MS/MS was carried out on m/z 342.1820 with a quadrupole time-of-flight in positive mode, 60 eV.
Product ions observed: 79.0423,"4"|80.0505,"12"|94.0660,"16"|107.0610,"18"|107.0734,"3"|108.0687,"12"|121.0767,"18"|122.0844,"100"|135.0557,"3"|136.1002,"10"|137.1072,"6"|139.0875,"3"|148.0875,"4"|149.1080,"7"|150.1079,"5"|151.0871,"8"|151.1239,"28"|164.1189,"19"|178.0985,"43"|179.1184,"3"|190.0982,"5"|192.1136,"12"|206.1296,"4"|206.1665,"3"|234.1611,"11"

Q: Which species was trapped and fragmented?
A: [M+H]+
Q: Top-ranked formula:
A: C19H23N3O3
Q: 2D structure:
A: CCN(CC1COc2ccccc2O1)C(=O)c1ccnc(N(C)C)c1
Q: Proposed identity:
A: N-[(2,3-dihydro-1,4-benzodioxin-2-yl)methyl]-2-(dimethylamino)-N-ethylpyridine-4-carboxamide
